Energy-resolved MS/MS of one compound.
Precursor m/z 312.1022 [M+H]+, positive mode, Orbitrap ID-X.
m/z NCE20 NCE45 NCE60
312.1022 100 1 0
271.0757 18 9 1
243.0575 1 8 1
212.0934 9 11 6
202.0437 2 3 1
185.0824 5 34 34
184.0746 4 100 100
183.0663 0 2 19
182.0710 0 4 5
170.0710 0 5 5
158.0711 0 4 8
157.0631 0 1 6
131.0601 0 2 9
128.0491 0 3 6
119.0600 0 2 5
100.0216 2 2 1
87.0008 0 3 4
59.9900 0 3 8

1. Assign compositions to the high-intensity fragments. 271.0757 C12H11N6S+
2. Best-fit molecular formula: C14H13N7S
3. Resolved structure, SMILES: CC1=Nn2c(nnc2-c2cnn(-c3ccccc3)c2N)SC1
4. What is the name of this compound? 4-(6-methyl-7H-[1,2,4]triazolo[3,4-b][1,3,4]thiadiazin-3-yl)-1-phenyl-1H-pyrazol-5-ylamine
